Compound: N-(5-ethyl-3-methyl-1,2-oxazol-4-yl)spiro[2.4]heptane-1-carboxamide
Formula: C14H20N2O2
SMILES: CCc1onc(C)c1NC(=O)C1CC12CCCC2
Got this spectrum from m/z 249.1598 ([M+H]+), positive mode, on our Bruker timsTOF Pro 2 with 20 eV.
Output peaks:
{79.0545, 8} C6H7+
{81.0704, 4} C6H9+
{95.0860, 31} C7H11+
{105.0706, 6} C8H9+
{110.0606, 3} C6H8NO+
{123.0810, 100} C8H11O+
{127.0873, 4} C6H11N2O+
{249.1605, 5} C14H21N2O2+
Ion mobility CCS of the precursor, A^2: 164.2
